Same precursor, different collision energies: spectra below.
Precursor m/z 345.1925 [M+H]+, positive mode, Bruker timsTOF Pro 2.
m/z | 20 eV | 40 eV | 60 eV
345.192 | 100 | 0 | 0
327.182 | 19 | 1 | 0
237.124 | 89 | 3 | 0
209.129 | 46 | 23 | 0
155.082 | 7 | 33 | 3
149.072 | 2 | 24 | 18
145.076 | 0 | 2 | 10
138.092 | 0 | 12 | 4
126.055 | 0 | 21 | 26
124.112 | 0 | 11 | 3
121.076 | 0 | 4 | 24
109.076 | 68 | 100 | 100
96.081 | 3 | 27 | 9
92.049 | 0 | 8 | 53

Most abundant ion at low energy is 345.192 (C18H25N4O3+); at high energy it is 109.076 (C6H9N2+).
FRAGMENTS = 327.182 C18H23N4O2+, 237.124 C12H17N2O3+, 209.129 C11H17N2O2+, 155.082 C7H11N2O2+, 149.072 C8H9N2O+, 138.092 C8H12NO+, 126.055 C6H8NO2+, 124.112 C8H14N+
FORMULA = C18H24N4O3
SMILES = Cc1ccnc(NC(=O)CN(C)C(=O)C2CC(=O)N(CC3CC3)C2)c1
